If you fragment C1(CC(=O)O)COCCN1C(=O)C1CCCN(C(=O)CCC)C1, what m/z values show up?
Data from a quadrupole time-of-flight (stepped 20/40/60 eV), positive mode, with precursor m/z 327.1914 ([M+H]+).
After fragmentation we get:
112.076 999
327.191 855
84.081 823
182.118 680
225.161 295
154.123 217
257.145 193
309.181 171
146.082 146
171.092 131
86.060 117
267.171 114
200.128 98
138.092 49
130.086 47
69.070 32
